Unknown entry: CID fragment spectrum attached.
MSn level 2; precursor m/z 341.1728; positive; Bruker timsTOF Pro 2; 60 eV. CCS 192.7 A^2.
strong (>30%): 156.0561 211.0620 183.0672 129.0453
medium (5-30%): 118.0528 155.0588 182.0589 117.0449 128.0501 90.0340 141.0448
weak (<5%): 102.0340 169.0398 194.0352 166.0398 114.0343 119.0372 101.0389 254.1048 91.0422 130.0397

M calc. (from [M+H]+): 341.1728 - 1.0073 = 340.1655 Da
Against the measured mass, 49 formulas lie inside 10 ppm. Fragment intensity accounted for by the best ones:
C17H20N6O2 +2.2 ppm, 97%
C12H21ClN10 +4.7 ppm, 50%
C12H18F2N10 -8.4 ppm, 65%
Fragment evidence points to C17H20N6O2; deviation +2.2 ppm, 11 rings plus double bonds.
MS2 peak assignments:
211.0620 C11H7N4O+, loss of C6H14N2O
183.0672 C10H7N4+, loss of C7H14N2O2
156.0561 C9H6N3+, loss of C8H15N3O2
141.0448 C9H5N2+, loss of C8H16N4O2
128.0501 C9H6N+, loss of C8H15N5O2
102.0340 C7H4N+, loss of C10H17N5O2
90.0340 C6H4N+, loss of C11H17N5O2
Compound: 4-(5-amino-4-cyano-1H-pyrazol-1-yl)-N-[2-(morpholin-4-yl)ethyl]benzamide. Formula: C17H20N6O2. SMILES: N#Cc1cnn(-c2ccc(C(=O)NCCN3CCOCC3)cc2)c1N.
